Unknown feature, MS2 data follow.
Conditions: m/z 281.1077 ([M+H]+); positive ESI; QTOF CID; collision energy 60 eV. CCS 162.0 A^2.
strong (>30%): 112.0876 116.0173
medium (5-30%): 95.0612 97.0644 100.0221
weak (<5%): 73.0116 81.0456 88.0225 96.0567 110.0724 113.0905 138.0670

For [M+H]+ the neutral molecule weighs 281.1077 - 1.0073 = 280.1004.
Of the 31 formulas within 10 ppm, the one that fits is C12H16N4O2S (+3.7 ppm, RDBE 7).
Annotated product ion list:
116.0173 C4H6NOS+, loss of C8H11N3O
112.0876 C5H10N3+, loss of C7H7NO2S
100.0221 C4H6NS+, loss of C8H11N3O2
96.0567 C4H6N3+, loss of C8H11NO2S
95.0612 C5H7N2+, loss of C7H10N2O2S
Pieces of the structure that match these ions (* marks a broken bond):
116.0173 *n1c(C)csc1=O
112.0876 *Nc1cc(C)nn1C
95.0612 *c1cc(C)nn1C
Spectrum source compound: Cc1cc(NC(=O)CCn2c(C)csc2=O)n(C)n1, C12H16N4O2S.
